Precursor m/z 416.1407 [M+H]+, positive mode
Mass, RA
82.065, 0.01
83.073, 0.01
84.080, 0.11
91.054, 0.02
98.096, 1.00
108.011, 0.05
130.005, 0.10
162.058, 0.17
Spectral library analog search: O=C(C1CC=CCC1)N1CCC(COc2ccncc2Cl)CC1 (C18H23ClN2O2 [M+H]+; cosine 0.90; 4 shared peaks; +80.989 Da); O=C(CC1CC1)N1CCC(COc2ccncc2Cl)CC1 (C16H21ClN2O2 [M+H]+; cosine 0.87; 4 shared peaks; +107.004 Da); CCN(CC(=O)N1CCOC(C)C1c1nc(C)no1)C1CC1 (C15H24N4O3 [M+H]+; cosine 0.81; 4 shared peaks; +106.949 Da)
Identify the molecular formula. C18H26ClN3O4S
What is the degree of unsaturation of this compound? 7
Predicted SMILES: CS(=O)(=O)N1CCC(C(=O)N2CCC(COc3ccncc3Cl)CC2)CC1
Library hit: 3-chloro-4-{[1-(1-methanesulfonylpiperidine-4-carbonyl)piperidin-4-yl]methoxy}pyridine
Instrument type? Orbitrap ID-X
Collision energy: NCE 60%
